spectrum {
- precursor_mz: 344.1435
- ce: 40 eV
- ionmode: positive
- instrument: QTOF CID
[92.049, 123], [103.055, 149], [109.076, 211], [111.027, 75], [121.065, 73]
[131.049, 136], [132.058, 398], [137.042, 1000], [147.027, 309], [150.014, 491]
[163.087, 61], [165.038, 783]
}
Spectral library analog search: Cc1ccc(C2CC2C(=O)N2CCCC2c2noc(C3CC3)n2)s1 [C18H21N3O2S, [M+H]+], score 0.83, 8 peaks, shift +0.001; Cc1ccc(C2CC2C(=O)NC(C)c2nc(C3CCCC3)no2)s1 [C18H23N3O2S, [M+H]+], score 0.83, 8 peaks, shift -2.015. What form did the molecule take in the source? [M+H]+. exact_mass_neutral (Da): 343.1354. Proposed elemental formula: C18H21N3O2S. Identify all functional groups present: amide, pyridine, thiophene. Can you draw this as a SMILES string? Cc1ccc(C2CC2C(=O)NCCC(=O)NCc2cccnc2)s1. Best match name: 3-{[2-(5-methylthiophen-2-yl)cyclopropyl]formamido}-N-[(pyridin-3-yl)methyl]propanamide.
